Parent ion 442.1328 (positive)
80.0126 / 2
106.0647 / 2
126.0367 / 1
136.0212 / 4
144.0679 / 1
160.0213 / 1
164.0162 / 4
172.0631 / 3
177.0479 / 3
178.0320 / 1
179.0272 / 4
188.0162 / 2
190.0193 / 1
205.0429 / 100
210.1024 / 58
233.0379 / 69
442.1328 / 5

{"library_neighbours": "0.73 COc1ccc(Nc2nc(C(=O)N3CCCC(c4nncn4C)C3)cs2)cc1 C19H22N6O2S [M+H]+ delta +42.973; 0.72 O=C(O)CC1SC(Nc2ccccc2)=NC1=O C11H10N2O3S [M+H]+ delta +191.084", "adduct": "[M+H]+", "candidate_formulas": "C24H19N5O2S (-1.0 ppm), C16H21ClFN9OS (-1.6 ppm), C10H29Cl2N9O2S2 (-1.7 ppm); 123 CHNOPSFCl formulas within 5 ppm", "formula": "C24H19N5O2S", "fragments": "233.0379 C11H9N2O2S+, 210.1024 C13H12N3+, 205.0429 C10H9N2OS+", "smiles": "c1cccc2nc(-c3ccccc3NC(=O)C(C)n3nc(-c4cccs4)ccc3=O)cn12", "instrument": "Orbitrap ID-X", "collision_energy": "NCE 20/30/60 merged"}
